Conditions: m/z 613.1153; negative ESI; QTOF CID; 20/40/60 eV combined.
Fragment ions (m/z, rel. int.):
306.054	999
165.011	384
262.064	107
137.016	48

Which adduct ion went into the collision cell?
[2M-H]-
Monoisotopic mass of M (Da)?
307.0611
Write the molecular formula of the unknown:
C15H14ClNO4
Give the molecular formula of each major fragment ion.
306.054 C15H13ClNO4-; 262.064 C14H13ClNO2-; 165.011 C9H6ClO-
Can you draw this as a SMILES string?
c12cc(Cl)ccc1oc(C(=O)N1CCC(C(=O)O)C1)c2C
